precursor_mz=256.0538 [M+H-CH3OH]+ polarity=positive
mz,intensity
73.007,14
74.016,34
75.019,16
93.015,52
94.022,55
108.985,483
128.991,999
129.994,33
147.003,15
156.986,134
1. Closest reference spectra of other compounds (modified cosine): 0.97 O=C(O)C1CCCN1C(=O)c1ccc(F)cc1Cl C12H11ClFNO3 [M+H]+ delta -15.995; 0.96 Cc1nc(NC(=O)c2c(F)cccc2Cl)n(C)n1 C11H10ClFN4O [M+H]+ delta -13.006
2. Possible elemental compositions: C8H12F3N3O5 (-0.6 ppm), C13H15ClFNO3 (+1.0 ppm), C7H18N3O5PS (+7.9 ppm); 39 CHNOPSFCl formulas within 10 ppm
3. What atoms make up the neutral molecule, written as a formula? C13H15ClFNO3
4. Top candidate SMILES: COC(=O)C(C)(C)CNC(=O)c1cccc(F)c1Cl
5. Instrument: Bruker timsTOF Pro 2
6. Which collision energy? 60 eV
7. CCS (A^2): 160.0
